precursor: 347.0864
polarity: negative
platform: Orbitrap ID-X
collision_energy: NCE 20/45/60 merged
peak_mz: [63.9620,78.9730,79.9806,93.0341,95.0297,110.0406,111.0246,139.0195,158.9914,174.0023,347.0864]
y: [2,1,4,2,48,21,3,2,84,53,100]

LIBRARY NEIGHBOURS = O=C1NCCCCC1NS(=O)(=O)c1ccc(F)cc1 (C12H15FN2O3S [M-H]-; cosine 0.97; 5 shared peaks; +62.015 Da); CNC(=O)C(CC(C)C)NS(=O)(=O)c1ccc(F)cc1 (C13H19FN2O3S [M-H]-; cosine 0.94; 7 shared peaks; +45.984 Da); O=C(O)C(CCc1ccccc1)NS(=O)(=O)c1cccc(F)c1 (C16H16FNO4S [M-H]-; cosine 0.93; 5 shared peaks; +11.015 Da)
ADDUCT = [M-H]-
CANDIDATE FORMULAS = C13H21F4O2PS (+0.2 ppm), C17H17FN2O3S (-2.1 ppm), C9H16ClF3N6O3 (+3.5 ppm); 57 CHNOPSFCl formulas within 5 ppm
FORMULA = C17H17FN2O3S
FRAGMENTS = 95.0297 C6H4F-; 79.9806 H2NO2S-
SMILES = O=C1CCC(NS(=O)(=O)c2ccc(F)cc2)C(c2ccccc2)N1
